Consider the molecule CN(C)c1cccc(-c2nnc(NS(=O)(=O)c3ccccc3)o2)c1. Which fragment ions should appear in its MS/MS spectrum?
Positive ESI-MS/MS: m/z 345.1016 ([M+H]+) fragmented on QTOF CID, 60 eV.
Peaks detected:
[
• Masse 77.039, Int. 0.66 C6H5+
• Masse 106.066, Int. 0.34 C7H8N+
• Masse 120.081, Int. 1.00 C8H10N+
• Masse 121.088, Int. 0.67 C8H11N+
• Masse 145.076, Int. 0.57
• Masse 148.076, Int. 0.22
• Masse 161.071, Int. 0.64
• Masse 203.093, Int. 0.90 C10H11N4O+
]
